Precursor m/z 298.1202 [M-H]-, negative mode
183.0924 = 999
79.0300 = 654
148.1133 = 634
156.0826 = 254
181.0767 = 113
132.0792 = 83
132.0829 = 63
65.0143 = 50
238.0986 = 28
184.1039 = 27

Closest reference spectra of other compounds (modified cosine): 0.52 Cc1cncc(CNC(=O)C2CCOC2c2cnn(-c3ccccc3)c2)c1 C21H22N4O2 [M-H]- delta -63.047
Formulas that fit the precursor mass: C16H17N3O3 (+1.6 ppm), C13H21ClF3NO (+3.7 ppm), C13H24ClF2NS (-3.8 ppm), C14H22NO4P (-3.9 ppm); 32 CHNOPSFCl formulas within 10 ppm
Neutral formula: C16H17N3O3
Fragment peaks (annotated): 156.0826 C11H10N-, 148.1133 C10H14N-, 132.0829 C9H10N-, 79.0300 C4H3N2-
Propose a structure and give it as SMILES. O=C(Nc1ccc(C(C)(C)C)cc1)c1cnc(C(=O)O)cn1
Which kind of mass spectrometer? Bruker timsTOF Pro 2
CE: 60 eV
CCS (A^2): 188.1
